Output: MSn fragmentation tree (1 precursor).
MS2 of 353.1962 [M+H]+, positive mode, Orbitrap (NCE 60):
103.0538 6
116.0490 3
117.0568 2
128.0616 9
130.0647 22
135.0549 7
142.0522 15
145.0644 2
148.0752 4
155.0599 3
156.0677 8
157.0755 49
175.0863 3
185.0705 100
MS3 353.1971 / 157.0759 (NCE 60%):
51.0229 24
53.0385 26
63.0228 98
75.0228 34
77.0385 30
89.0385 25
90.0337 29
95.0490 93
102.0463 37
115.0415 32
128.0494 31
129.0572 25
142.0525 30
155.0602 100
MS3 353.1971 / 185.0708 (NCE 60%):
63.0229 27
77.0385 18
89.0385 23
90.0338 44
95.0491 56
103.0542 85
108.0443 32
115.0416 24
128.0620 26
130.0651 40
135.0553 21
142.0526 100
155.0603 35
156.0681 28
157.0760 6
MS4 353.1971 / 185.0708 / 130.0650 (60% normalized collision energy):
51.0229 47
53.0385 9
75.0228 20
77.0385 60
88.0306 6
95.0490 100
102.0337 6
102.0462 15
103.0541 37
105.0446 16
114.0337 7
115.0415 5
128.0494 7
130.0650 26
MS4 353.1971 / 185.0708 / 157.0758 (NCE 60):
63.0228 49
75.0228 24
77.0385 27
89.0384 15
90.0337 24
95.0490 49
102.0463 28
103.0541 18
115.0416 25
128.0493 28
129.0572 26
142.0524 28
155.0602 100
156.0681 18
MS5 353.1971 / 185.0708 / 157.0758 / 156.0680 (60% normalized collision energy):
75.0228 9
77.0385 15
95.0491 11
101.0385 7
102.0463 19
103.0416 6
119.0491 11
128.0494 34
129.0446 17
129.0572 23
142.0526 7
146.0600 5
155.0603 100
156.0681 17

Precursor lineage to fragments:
C20H25N4O2+, minus C10H16N2O2 gives C10H9N2+
C20H25N4O2+, minus C9H16N2O gives C11H9N2O+, minus C2HNO gives C9H8N+
C20H25N4O2+, minus C9H16N2O gives C11H9N2O+, minus CO gives C10H9N2+, minus H gives C10H8N2+
Question: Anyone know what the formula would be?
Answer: C20H24N4O2
Question: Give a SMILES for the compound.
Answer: Cc1cnn(-c2ccc(C(=O)N3CCC(NC(=O)C4CC4)CC3)cc2)c1
Question: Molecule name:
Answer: N-{1-[4-(4-methyl-1H-pyrazol-1-yl)benzoyl]piperidin-4-yl}cyclopropanecarboxamide
